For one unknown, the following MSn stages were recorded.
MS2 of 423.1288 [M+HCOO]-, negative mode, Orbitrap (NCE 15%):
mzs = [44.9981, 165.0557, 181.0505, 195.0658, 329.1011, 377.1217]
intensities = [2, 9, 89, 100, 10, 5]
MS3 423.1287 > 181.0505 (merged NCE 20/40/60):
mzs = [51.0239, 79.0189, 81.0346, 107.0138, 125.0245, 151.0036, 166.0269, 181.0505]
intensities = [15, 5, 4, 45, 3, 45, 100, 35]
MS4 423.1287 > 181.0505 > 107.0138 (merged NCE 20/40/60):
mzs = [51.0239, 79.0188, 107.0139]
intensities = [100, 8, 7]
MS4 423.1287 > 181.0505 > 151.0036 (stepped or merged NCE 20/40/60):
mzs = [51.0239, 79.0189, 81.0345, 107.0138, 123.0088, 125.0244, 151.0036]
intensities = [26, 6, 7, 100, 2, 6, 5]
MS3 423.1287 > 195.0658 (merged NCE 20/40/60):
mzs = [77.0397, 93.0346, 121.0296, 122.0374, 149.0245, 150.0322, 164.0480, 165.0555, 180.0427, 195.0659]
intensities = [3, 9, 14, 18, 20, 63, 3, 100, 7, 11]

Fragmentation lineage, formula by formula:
C20H23O10- -(C11H14O6)-> C9H9O4- -(C3H6O2)-> C6H3O2-
C20H23O10- -(C11H14O6)-> C9H9O4- -(C2H6)-> C7H3O4-
C20H23O10- -(C10H12O6)-> C10H11O4-
Q: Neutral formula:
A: C19H22O8
Q: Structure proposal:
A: COC(=O)c1ccc(OC(CO)C(O)c2ccc(O)c(OC)c2)c(OC)c1
